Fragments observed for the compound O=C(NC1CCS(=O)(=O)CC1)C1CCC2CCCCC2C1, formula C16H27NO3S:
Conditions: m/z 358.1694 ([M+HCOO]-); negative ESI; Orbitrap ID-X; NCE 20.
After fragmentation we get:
44.9977 (94), 61.9877 (15), 312.1637 (100, C16H26NO3S-), 358.1696 (3)
